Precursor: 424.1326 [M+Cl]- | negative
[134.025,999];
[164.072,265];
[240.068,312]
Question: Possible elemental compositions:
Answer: C11H22F3N7O5 (-0.6 ppm), C24H23NO4 (+1.3 ppm), C15H30Cl2FN3O3 (-4.2 ppm), C14H21F6N5O (-4.7 ppm); 45 CHNOPSFCl formulas within 5 ppm
Question: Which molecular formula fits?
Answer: C24H23NO4
Question: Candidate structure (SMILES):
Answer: CCC(Oc1cccc(NC(=O)c2cccc(OC)c2)c1)C(=O)c1ccccc1
Question: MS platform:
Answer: Orbitrap ID-X
Question: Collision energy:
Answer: 60% (normalized)
